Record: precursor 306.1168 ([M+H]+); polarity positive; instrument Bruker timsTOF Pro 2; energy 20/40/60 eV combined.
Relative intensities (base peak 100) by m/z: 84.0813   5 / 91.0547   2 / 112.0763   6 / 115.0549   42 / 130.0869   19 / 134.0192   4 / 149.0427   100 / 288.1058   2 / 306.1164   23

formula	C16H19NO3S
name	1-(3,4-dihydro-1H-2-benzothiopyran-1-carbonyl)piperidine-3-carboxylic acid
smiles	O=C(O)C1CCCN(C(=O)C2SCCc3ccccc32)C1
